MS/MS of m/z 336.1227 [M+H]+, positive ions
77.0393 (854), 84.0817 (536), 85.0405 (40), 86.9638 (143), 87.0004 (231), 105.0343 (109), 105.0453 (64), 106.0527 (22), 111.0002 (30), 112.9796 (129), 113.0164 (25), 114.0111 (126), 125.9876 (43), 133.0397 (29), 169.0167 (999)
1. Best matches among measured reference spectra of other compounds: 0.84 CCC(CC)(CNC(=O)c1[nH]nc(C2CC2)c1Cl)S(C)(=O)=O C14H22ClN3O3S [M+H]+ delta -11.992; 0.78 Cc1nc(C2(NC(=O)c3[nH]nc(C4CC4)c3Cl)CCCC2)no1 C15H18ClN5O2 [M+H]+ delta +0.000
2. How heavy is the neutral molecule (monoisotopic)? 335.1149
3. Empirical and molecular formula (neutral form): C15H18ClN5O2
4. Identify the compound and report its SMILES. O=C(NC1CCCC1Oc1cn[nH]c1)c1[nH]nc(C2CC2)c1Cl
5. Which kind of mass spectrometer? Bruker timsTOF Pro 2
6. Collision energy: 60 eV
7. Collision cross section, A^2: 179.5
